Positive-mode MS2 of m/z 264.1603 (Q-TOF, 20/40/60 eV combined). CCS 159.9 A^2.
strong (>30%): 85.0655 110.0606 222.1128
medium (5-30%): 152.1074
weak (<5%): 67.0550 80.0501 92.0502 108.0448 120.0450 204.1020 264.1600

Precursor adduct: [M+H]+
Top-ranked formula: C15H21NO3
What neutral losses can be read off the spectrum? C3H6 (propene) to 222.1128
Annotation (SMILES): CC(C)Oc1ccccc1NC(=O)C1OCCC1C
